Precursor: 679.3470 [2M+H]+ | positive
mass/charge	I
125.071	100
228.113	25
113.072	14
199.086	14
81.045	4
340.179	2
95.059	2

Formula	C18H21N5O2
Fragments	228.113 C13H14N3O+; 125.071 C6H9N2O+; 113.072 C5H9N2O+
Smiles	c1cc(C(=O)NCc2cnn(CCO)c2)ccc1-n1nc(C)cc1C
Instrument	Bruker timsTOF Pro 2
Collision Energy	60 eV
Ccs	246.7
